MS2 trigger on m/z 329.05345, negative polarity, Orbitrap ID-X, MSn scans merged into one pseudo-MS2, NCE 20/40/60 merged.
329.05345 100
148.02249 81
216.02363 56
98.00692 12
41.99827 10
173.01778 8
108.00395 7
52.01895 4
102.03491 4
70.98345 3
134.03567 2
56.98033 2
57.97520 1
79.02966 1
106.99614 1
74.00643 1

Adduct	[M-H]-
Candidate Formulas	C15H14N4OS2 (-0.5 ppm), C20H8F2N2O (+0.8 ppm), C7H16ClFN8S2 (-1.4 ppm), C9H17Cl2FN6S (+3.3 ppm), C17H15ClN2OS (+4.1 ppm); 51 CHNOPSFCl formulas within 5 ppm
Formula	C15H14N4OS2
Fragments	173.01778 C9H5N2S-, 148.02249 C8H6NS-, 41.99827 CNO-
Smiles	S1Cc2nn(C)c(NC(=O)c3ccc4nc(C)sc4c3)c2C1
